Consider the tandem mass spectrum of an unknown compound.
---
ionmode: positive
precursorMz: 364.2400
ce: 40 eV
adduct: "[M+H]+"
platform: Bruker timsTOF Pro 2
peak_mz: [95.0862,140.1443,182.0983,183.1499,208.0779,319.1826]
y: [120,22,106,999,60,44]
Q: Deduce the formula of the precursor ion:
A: C20H31FN3O2+
Q: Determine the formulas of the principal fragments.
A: 319.1826 C18H24FN2O2+, 208.0779 C11H11FNO2+, 183.1499 C10H19N2O+, 182.0983 C10H13FNO+, 95.0862 C7H11+
Q: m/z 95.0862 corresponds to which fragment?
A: C7H11+
Q: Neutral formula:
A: C20H30FN3O2
Q: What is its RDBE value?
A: 7
Q: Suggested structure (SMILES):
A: CN(C)CC1(CNC(=O)N2CCOC(c3cccc(F)c3)C2)CCCC1
